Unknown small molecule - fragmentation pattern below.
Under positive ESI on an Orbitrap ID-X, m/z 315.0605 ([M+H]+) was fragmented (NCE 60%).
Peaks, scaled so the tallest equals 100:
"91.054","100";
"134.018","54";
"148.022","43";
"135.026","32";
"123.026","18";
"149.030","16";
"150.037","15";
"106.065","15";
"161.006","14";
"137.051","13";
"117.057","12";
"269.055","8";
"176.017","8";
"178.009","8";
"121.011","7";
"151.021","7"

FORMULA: C16H11FN2O2S
NAME: NF-kappaBeta activator 1
SMILES: O=C(O)c1cccc(-c2csc(Nc3ccccc3F)n2)c1
